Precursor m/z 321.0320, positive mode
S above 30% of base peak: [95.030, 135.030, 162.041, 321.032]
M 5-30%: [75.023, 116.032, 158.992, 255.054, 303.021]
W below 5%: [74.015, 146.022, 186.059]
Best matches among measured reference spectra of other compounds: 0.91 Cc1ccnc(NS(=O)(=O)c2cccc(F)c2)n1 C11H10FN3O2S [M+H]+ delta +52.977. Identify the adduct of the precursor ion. [M+H]+. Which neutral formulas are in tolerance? C12H8F4N2O2S (+1.4 ppm), C7H12ClF2N4O4P (-1.7 ppm), C11H10ClF5O3 (+2.7 ppm), C8H7F2N6O4P (+4.0 ppm); 99 CHNOPSFCl formulas within 10 ppm. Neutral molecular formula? C12H8F4N2O2S. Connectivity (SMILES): O=S(=O)(Nc1cc(C(F)(F)F)ccn1)c1cccc(F)c1. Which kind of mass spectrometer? Bruker timsTOF Pro 2. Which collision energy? 20/40/60 eV combined. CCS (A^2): 163.7.
